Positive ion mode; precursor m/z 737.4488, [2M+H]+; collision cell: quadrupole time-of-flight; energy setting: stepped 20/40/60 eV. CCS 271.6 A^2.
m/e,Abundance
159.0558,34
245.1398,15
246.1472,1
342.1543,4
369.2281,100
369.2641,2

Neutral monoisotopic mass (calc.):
368.2212
What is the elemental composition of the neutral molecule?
C21H28N4O2
Determine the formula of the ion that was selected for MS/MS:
C42H57N8O4+
Can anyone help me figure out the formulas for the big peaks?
369.2281 C21H29N4O2+; 245.1398 C13H17N4O+; 159.0558 C9H7N2O+
Structure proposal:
c12cc(C(=O)N3CCN(C(=O)CC4CCCCC4)CC3)ccc1n(C)cn2
